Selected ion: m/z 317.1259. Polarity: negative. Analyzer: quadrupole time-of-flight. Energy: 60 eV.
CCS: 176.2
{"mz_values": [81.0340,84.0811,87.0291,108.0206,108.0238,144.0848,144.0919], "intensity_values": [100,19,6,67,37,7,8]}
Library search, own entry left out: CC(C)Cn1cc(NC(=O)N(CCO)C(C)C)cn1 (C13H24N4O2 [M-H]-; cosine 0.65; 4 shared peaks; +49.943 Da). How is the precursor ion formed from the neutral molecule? [M-H]-. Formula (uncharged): C13H20F2N4OS. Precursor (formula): C13H19F2N4OS-. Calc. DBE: 5. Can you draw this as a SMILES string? C(C)(C)C1CN(C(=O)Nc2cnn(CC(F)F)c2)CCS1.
